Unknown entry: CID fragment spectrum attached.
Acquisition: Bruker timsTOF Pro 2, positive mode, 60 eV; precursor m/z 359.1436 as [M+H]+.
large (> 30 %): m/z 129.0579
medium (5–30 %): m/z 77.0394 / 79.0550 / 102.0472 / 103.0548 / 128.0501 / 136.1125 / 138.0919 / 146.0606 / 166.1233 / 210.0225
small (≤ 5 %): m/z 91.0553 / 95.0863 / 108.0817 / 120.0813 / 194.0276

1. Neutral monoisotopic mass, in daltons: 358.1351
2. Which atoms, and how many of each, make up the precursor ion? C19H23N2O3S+
3. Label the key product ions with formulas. 138.0919 C8H12NO+; 129.0579 C9H7N+; 128.0501 C9H6N+
4. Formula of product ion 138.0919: C8H12NO+
5. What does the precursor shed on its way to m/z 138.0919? C11H11NO2S
6. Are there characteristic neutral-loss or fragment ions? 77.0394 = phenyl
7. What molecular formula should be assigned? C19H22N2O3S
8. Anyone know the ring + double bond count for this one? 10
9. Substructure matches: sulfonamide, benzene ring, pyridine, morpholine
10. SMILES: O=S(=O)(c1cccc2ccncc12)N1CCOC2(CC3CCC2C3)C1
11. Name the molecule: 4'-(isoquinoline-8-sulfonyl)spiro[bicyclo[2.2.1]heptane-2,2'-morpholine]
